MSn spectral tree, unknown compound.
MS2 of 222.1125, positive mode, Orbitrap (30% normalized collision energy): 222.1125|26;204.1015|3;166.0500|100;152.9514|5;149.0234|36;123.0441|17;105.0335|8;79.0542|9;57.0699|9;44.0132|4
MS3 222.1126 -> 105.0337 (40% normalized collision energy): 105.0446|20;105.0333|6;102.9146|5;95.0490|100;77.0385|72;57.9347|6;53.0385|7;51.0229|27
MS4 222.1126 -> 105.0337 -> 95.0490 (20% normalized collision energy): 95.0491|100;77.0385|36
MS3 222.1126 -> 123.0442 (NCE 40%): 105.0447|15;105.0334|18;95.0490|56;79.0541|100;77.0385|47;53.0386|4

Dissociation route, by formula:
C12H16NO3+ -(C5H11NO2)-> C7H5O+
C12H16NO3+ -(C5H9NO)-> C7H7O2+
ADDUCT	[M+H]+
FORMULA	C12H15NO3
SMILES	CC(C)(C)NC(=O)c1ccc(C(=O)O)cc1
NAME	4-(tert-butylcarbamoyl)benzoic acid
